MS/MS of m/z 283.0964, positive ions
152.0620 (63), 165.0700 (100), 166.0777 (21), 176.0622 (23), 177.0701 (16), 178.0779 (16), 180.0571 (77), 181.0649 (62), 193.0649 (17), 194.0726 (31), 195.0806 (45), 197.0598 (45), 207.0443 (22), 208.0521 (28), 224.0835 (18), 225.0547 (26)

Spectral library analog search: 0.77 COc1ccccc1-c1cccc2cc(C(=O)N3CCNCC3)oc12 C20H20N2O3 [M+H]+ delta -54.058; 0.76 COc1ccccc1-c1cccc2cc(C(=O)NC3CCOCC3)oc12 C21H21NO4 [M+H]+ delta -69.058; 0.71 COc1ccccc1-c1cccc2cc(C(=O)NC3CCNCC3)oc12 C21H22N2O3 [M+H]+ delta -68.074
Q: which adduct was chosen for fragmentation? [M+H-H2O]+
Possible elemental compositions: C17H16O5 (-0.3 ppm), C8H18FN4O5P (-0.7 ppm), C11H25O3PS2 (+4.7 ppm); 25 CHNOPSFCl formulas within 5 ppm
What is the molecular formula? C17H16O5
Which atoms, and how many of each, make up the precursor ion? C17H15O4+
Which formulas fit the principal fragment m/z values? 225.0547 C14H9O3+, 208.0521 C14H8O2+, 195.0806 C14H11O+, 194.0726 C14H10O+, 176.0622 C14H8+
What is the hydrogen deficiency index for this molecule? 10
Identify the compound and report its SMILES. COc1cccc(C(O)C2OC(=O)c3ccccc32)c1OC
Instrument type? Orbitrap ID-X
Energy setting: NCE 60%
